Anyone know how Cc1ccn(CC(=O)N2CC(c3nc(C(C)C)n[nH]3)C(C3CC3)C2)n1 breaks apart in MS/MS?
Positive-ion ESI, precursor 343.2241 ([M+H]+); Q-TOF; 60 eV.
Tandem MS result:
78.034	4	C5H4N+
94.065	6	C6H8N+
95.061	100	C5H7N2+
96.056	5	C4H6N3+
97.064	4
107.073	4	C7H9N+
108.081	4	C7H10N+
112.087	11	C5H10N3+
122.097	11	C8H12N+
123.055	4	C6H7N2O+
125.095	6
138.103	9	C7H12N3+
150.103	17	C8H12N3+
162.103	11	C9H12N3+
164.119	5	C9H14N3+
176.119	7	C10H14N3+
188.118	4	C11H14N3+
192.150	15	C11H18N3+
217.145	4	C12H17N4+
CCS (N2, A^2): 186.5
